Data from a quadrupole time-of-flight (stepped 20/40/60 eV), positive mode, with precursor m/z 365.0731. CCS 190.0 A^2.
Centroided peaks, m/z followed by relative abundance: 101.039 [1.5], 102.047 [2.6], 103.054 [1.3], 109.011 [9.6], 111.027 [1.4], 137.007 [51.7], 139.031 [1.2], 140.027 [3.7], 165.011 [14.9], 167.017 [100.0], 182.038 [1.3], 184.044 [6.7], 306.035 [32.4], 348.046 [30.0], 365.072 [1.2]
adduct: [M+H]+
neutral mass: 364.0648
formula: C17H17ClN2O3S
fragments: 306.035 C15H13ClNO2S+; 167.017 C8H7O2S+; 137.007 C7H5OS+
smiles: NC(=O)CC(NC(=O)c1cc2c(s1)CCOC2)c1cccc(Cl)c1
